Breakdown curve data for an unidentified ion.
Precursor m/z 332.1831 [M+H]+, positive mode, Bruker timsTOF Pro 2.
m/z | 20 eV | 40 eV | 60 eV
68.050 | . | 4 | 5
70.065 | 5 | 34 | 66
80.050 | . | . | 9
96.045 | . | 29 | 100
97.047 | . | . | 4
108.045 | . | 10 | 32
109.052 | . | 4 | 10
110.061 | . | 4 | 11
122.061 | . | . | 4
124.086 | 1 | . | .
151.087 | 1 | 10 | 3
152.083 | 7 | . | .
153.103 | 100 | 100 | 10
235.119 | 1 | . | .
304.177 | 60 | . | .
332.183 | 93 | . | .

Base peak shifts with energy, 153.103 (C8H13N2O+) first, then 96.045 (C5H6NO+) at the top of the ramp.
Molecular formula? C15H21N7O2
Structure, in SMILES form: CN(C)Cc1cc(OC2CCN(C(=O)Cn3cnnn3)C2)ccn1
